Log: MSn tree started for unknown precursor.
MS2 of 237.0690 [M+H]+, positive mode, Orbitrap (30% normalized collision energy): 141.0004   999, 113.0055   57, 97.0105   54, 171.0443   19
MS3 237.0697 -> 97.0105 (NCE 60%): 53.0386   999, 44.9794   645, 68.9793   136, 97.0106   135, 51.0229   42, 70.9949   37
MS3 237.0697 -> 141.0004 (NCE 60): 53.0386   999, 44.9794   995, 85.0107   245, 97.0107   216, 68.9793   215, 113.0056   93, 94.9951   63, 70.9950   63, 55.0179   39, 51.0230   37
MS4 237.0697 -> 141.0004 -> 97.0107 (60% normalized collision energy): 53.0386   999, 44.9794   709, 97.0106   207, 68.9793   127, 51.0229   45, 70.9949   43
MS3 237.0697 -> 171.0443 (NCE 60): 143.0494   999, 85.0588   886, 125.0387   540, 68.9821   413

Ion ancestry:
C11H13N2O2S+ -(C6H8N2O2)-> C5H5S+
C11H13N2O2S+ -(C5H8N2)-> C6H5O2S+ -(CO2)-> C5H5S+
FORMULA	C11H12N2O2S
SMILES	Cc1cc(C)n(Cc2ccc(C(=O)O)s2)n1
